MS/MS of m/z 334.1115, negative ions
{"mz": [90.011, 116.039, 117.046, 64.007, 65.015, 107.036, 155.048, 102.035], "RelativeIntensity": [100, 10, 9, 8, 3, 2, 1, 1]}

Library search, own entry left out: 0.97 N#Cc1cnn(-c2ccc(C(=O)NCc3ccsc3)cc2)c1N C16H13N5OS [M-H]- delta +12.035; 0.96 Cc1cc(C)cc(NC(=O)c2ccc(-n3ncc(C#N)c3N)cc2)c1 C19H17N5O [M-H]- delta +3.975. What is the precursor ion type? [M-H]-. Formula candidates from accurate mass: C20H18ClN3 (-0.4 ppm), C18H14FN5O (+1.6 ppm), C9H18ClN9O3 (-10.0 ppm); 58 CHNOPSFCl formulas within 10 ppm. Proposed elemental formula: C18H14FN5O. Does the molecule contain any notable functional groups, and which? amide, nitrile, benzene ring, pyrazole, aryl fluoride. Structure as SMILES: N#Cc1cnn(-c2ccc(C(=O)NCc3ccc(F)cc3)cc2)c1N. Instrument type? Bruker timsTOF Pro 2. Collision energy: 60 eV. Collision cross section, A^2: 186.1.
